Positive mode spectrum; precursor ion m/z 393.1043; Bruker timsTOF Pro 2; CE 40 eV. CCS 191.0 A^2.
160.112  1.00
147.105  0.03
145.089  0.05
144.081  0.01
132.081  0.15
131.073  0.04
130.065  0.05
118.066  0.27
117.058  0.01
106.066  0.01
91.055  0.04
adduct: [M+H]+
candidate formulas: C19H19Cl2FN4 (-0.1 ppm), C19H21ClN2O3S (+2.3 ppm), C10H19F6N2O5P (+8.8 ppm); 187 CHNOPSFCl formulas within 10 ppm
formula: C19H21ClN2O3S
precursor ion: C19H22ClN2O3S+
diagnostic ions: 91.055 = benzyl/tropylium
groups: amide; sulfone; aniline nitrogen; benzene ring; aryl chloride
smiles: CC1CCc2ccccc2N1CC(=O)Nc1cc(S(C)(=O)=O)ccc1Cl
